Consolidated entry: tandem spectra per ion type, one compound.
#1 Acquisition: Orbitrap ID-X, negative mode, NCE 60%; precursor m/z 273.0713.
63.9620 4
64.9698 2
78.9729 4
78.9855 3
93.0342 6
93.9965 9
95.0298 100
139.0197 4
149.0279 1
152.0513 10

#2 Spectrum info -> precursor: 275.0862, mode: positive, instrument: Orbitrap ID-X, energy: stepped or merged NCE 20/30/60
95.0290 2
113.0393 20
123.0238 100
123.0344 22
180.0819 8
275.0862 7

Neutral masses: 274.0786 from 273.0713 as [M-H]-, 274.0789 from 275.0862 as [M+H]+.
formula: C11H15FN2O3S
fragments: from the [M+H]+ precursor, 180.0819 C10H11FNO+, 123.0238 C7H4FO+
smiles: CN(CCNS(C)(=O)=O)C(=O)c1ccc(F)cc1
